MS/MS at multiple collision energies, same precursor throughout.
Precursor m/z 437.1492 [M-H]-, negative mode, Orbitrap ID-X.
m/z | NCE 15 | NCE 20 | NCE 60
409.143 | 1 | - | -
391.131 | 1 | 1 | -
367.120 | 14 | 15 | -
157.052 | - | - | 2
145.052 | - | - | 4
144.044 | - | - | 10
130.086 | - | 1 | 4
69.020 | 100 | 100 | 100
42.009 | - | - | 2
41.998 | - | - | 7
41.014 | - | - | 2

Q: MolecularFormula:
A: C22H23ClN6O2
Q: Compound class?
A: Organoheterocyclic compounds > Indoles and derivatives > Indoles
Q: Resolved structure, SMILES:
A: COc1ccc2[nH]cc(CCNC(=O)CC(Cn3cnnn3)c3ccc(Cl)cc3)c2c1
